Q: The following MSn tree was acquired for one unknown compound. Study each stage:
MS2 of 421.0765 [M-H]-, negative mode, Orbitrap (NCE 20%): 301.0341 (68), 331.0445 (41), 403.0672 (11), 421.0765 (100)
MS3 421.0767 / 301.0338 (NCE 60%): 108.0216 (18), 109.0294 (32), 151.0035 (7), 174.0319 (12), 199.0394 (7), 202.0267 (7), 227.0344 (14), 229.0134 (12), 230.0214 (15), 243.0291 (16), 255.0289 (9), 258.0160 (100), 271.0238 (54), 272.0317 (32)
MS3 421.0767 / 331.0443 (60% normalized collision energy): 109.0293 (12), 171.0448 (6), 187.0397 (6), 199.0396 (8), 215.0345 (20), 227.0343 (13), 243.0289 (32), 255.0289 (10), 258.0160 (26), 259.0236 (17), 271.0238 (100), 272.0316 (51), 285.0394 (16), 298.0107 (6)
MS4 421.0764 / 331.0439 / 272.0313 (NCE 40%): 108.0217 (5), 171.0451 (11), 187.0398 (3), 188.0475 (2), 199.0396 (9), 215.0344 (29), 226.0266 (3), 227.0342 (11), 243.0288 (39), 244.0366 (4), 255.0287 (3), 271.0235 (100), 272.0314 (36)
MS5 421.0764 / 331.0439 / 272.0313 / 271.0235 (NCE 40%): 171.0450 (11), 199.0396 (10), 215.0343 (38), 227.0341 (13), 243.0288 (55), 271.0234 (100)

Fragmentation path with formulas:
C19H17O11-, minus C4H8O4 gives C15H9O7-
C19H17O11-, minus C3H6O3 gives C16H11O8-, minus C2H3O2 gives C14H8O6-, minus H gives C14H7O6-
{"formula": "C19H18O11", "np_class": "Shikimates and Phenylpropanoids > Xanthones > Plant xanthones", "name": "Mangiferin", "smiles": "O=c1c2cc(O)c(O)cc2oc2cc(O)c(C3OC(CO)C(O)C(O)C3O)c(O)c12", "reported_from": "Mangifera indica, Salacia reticulata and 96 more"}
